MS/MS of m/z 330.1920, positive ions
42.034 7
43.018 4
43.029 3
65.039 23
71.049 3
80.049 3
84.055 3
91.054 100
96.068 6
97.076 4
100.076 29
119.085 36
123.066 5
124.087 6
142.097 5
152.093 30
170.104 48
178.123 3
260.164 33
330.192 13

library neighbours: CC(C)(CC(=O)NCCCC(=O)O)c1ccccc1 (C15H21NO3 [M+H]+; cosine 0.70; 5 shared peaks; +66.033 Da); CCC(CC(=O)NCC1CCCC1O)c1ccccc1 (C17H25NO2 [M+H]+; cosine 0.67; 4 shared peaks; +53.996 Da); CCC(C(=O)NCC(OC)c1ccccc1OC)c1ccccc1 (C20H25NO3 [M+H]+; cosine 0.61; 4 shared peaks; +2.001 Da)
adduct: [M+H]+
neutral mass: 329.1852
candidate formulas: C9H27N7O4S (+0.6 ppm), C17H23N5O2 (-1.4 ppm), C12H23F4N5O (+2.6 ppm); 14 CHNOPSFCl formulas within 5 ppm
formula: C17H23N5O2
smiles: CCC(CC(=O)N1CCC(O)(c2nn[nH]n2)CC1)c1ccccc1
instrument: Orbitrap ID-X, MSn scans merged into one pseudo-MS2
collision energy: merged NCE 20/30/40/60
